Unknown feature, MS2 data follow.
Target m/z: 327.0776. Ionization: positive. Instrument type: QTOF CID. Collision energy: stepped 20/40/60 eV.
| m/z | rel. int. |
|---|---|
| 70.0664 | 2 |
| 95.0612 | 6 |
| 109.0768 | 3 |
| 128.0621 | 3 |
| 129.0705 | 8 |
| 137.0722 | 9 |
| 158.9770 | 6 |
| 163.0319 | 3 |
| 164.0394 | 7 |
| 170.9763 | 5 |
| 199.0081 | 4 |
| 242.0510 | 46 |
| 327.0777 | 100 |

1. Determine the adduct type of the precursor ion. [M+H]+
2. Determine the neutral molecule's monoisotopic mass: 326.0701
3. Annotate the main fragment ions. 242.0510 C12H14Cl2N+; 199.0081 C10H9Cl2+; 170.9763 C8H5Cl2+; 164.0394 C10H9Cl+; 158.9770 C7H5Cl2+; 129.0705 C10H9+
4. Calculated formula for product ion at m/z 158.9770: C7H5Cl2+
5. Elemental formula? C14H16Cl2N4O
6. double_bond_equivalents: 8
7. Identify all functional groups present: tertiary amine; benzene ring; piperidine; aryl chloride
8. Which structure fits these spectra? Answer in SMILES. O=c1nc(CN2CCC(c3ccc(Cl)cc3Cl)CC2)[nH][nH]1
